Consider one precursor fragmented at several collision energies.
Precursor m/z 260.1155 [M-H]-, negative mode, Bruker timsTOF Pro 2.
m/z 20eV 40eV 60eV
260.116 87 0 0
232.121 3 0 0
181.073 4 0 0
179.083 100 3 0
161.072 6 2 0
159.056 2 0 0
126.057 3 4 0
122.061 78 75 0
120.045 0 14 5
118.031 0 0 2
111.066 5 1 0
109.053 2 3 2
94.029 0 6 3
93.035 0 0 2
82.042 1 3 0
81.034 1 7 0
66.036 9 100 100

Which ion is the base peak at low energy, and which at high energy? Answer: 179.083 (C9H11N2O2-) and 66.036 (C4H4N-), respectively.
Question: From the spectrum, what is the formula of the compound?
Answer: C12H15N5O2
Question: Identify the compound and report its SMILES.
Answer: CN(Cc1nnc[nH]1)C(=O)c1onc2c1CCCC2
